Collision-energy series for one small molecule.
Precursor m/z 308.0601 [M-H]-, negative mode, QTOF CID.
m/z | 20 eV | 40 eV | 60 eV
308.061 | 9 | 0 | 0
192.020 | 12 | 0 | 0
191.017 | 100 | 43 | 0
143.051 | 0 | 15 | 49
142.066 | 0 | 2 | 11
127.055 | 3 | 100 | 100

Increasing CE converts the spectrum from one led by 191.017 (C10H7O2S-) to one led by 127.055 (C10H7-).
{"fragments": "191.017 C10H7O2S-; 127.055 C10H7-", "formula": "C14H15NO5S", "smiles": "CC(O)C(NS(=O)(=O)c1ccc2ccccc2c1)C(=O)O", "name": "3-hydroxy-2-(naphthalene-2-sulfonamido)butanoic acid"}
